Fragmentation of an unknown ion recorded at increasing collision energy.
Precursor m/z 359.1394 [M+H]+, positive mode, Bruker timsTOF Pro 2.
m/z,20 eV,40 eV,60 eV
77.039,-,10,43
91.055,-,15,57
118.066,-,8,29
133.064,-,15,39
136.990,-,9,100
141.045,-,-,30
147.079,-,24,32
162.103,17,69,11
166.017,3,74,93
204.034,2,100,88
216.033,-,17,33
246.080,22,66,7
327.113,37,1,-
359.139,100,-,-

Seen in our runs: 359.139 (C17H20ClN6O+) tops the low-energy scan, 136.990 (C6H2ClN2+) tops the high-energy scan.
Which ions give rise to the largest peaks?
327.113 C16H16ClN6+, 246.080 C13H13ClN3+, 216.033 C11H7ClN3+, 204.034 C10H7ClN3+, 166.017 C7H5ClN3+, 162.103 C9H12N3+, 136.990 C6H2ClN2+, 91.055 C7H7+
Neutral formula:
C17H19ClN6O
Annotated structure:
c1nc(N2CC(c3nc(COC)n[nH]3)C(C3CC3)C2)c(Cl)cc1C#N
